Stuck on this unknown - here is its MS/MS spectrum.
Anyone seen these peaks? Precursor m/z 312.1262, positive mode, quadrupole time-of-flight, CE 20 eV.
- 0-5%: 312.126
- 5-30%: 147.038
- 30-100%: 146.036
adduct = [M+H]+
formula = C16H14FN5O
smiles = O=C(Nc1c(F)cccc1NC1CC1)c1cnn2ncccc12
name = N-[2-(cyclopropylamino)-6-fluorophenyl]pyrazolo[1,5-b]pyridazine-3-carboxamide
